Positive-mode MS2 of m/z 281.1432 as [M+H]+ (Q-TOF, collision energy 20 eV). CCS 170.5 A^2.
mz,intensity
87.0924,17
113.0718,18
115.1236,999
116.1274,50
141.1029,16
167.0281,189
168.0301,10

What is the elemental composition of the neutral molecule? C13H20N4OS
Write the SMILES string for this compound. CSc1cc(NC(=O)N2CCCN(C)CC2)ccn1
